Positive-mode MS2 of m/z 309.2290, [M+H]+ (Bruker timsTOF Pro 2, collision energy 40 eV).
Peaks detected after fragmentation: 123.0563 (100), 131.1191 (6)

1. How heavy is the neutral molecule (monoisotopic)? 308.2212
2. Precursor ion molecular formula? C16H29N4O2+
3. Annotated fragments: 131.1191 C6H15N2O+; 123.0563 C6H7N2O+
4. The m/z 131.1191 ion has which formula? C6H15N2O+
5. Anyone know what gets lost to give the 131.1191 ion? C10H14N2O
6. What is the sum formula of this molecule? C16H28N4O2
7. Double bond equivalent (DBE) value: 5
8. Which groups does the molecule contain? amide, pyrazole
9. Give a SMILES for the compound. CCNC(=O)CN(CC)C(=O)c1c(C)nn(C(C)(C)C)c1C
